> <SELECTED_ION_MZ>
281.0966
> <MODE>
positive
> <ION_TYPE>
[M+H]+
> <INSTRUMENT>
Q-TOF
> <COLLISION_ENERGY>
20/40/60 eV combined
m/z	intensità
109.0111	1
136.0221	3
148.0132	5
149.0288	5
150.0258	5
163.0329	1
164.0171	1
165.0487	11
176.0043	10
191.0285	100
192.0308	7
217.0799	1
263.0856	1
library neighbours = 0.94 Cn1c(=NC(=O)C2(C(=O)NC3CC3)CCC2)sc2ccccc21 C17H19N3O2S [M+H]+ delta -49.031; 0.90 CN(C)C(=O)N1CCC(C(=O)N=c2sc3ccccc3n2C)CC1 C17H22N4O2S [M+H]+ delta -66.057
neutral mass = 280.0882
formula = C13H16N2O3S
fragments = 191.0285 C9H7N2OS+; 176.0043 C8H4N2OS+; 165.0487 C8H9N2S+; 150.0258 C7H6N2S+
smiles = C(O)(C(=O)N=c1sc2ccccc2n1C)C(C)(C)O
